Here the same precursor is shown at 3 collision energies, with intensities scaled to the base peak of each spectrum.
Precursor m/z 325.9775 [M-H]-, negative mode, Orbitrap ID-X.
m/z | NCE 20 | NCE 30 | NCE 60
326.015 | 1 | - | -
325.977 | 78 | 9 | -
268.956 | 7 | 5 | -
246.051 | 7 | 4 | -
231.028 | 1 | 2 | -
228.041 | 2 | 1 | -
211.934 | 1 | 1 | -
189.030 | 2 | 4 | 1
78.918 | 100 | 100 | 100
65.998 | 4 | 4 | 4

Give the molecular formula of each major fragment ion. 78.918 Br-. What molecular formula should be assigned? C11H10BrN3O4. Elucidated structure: Cn1c(NC(=O)c2ccc(Br)o2)cc(=O)n(C)c1=O.
